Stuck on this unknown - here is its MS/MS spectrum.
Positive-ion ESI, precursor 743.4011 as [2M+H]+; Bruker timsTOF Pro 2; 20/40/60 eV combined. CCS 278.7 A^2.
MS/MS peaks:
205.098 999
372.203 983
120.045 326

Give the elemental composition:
C19H25N5O3
Write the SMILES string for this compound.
Cc1noc(C2CCN(C(=O)c3ccc(NC(=O)NC(C)C)cc3)CC2)n1
